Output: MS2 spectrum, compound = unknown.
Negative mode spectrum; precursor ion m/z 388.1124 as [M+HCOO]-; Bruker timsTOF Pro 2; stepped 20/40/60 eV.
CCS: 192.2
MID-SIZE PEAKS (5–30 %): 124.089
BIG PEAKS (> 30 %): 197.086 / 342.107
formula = C13H21N5O2S2
smiles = Cc1nsc(N2CCCN(C(=O)NC3CCS(=O)C3)CC2)n1
